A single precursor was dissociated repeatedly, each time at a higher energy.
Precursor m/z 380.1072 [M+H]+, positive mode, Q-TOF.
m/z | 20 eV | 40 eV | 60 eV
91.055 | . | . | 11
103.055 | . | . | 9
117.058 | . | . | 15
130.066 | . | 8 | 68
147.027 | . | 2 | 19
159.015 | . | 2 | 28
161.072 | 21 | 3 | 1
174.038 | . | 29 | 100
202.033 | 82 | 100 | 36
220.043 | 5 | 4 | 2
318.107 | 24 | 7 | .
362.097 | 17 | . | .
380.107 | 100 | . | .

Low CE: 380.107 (C20H18N3O3S+) most intense. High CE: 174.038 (C10H8NS+) most intense.
Q: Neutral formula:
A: C20H17N3O3S
Q: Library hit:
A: 2-(4-methylphenyl)-N-[2-(2-oxo-1,3-oxazolidin-3-yl)phenyl]-1,3-thiazole-4-carboxamide
Q: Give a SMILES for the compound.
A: Cc1ccc(-c2nc(C(=O)Nc3ccccc3N3CCOC3=O)cs2)cc1
